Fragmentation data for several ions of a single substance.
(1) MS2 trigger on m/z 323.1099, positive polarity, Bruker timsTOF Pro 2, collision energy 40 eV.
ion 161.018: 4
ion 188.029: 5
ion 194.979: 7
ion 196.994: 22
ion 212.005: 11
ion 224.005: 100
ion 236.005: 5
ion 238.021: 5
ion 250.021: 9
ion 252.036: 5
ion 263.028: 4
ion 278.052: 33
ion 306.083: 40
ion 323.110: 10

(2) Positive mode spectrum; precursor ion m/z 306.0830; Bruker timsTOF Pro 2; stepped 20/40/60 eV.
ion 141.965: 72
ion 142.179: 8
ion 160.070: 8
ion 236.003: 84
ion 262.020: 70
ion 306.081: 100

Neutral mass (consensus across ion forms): 322.1026 from 323.1099 as [M+H]+, 322.1023 from 306.0830 as [M+H-NH3]+
Question: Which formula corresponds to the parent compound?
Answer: C15H19ClN4S
Question: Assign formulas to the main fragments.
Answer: from the [M+H]+ precursor, 306.083 C15H17ClN3S+; 278.052 C13H13ClN3S+; 224.005 C9H7ClN3S+; 212.005 C8H7ClN3S+; 196.994 C8H6ClN2S+
Question: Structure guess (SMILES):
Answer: CCC1CN(c2ccc(-c3ccc(Cl)s3)nn2)CCC1N
